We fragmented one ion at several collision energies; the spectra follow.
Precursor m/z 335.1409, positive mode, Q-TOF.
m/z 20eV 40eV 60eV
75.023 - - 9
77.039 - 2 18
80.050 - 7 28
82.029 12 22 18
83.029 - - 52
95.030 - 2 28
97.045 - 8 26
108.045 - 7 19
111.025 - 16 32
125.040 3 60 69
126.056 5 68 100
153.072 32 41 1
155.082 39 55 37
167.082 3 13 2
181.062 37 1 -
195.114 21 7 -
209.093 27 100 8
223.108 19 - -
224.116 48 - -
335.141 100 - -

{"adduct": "[M+H]+", "fragments": "209.093 C10H13N2O3+, 153.072 C9H10FO+, 125.040 C7H6FO+, 111.025 C6H4FO+, 97.045 C6H6F+, 95.030 C6H4F+, 83.029 C5H4F+, 82.029 C4H4NO+", "formula": "C17H19FN2O4", "name": "2-(2-fluorophenoxy)-1-{3-[5-(hydroxymethyl)-1,2-oxazol-3-yl]azetidin-1-yl}butan-1-one", "smiles": "CCC(Oc1ccccc1F)C(=O)N1CC(c2cc(CO)on2)C1"}
